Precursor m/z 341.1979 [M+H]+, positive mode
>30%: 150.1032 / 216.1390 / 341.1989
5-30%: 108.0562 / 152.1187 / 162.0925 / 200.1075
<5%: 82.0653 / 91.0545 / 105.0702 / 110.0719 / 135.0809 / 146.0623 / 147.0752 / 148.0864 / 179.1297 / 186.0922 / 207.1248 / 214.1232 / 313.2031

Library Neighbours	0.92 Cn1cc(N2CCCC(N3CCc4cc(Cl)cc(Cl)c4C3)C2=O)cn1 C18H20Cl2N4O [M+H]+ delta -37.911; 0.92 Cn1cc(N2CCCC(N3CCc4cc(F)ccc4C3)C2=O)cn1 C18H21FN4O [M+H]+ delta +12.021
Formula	C19H24N4O2
Fragments	216.1390 C14H18NO+; 200.1075 C13H14NO+; 150.1032 C8H12N3+
Smiles	COc1cccc2c1CCN(C1CCCN(c3cnn(C)c3)C1=O)C2
Instrument	Bruker timsTOF Pro 2
Collision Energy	stepped 20/40/60 eV
Ccs	186.3
